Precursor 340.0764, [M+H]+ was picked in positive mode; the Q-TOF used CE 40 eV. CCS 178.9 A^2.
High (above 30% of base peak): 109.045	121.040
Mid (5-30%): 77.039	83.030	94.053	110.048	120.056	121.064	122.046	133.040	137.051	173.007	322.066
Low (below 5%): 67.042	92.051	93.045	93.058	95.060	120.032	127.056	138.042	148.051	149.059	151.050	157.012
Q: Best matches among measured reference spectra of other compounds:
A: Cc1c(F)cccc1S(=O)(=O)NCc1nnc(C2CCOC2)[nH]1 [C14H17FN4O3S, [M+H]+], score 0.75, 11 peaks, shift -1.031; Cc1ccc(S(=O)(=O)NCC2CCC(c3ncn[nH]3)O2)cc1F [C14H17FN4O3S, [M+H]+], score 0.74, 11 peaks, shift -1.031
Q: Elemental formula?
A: C14H14FN3O4S
Q: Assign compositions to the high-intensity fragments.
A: 121.040 C6H5N2O+, 109.045 C7H6F+, 94.053 C5H6N2+
Q: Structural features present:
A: carboxylic acid; sulfonamide; benzene ring; pyrazole; aryl fluoride
Q: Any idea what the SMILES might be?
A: Cc1ccc(S(=O)(=O)N2CC(c3cc(C(=O)O)[nH]n3)C2)cc1F
